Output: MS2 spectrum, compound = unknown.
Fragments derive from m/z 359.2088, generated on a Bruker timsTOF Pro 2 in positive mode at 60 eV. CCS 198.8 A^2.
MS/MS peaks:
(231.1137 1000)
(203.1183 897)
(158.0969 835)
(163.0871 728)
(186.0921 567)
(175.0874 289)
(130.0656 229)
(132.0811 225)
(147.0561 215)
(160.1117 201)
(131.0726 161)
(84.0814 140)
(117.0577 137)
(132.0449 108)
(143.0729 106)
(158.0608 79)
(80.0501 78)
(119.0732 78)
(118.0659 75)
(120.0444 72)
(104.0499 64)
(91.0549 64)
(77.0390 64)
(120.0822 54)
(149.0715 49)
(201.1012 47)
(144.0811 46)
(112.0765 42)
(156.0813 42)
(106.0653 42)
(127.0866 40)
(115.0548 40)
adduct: [M+H]+
neutral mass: 358.2005
fragments: 231.1137 C13H15N2O2+; 203.1183 C12H15N2O+; 186.0921 C12H12NO+; 163.0871 C9H11N2O+; 158.0969 C11H12N+
formula: C19H26N4O3
groups: amide, lactam, aniline nitrogen, benzene ring, piperidine
smiles: NC(=O)C1CCCN(c2ccc(C(=O)NC3CCCCNC3=O)cc2)C1
name: 1-{4-[(2-oxoazepan-3-yl)carbamoyl]phenyl}piperidine-3-carboxamide
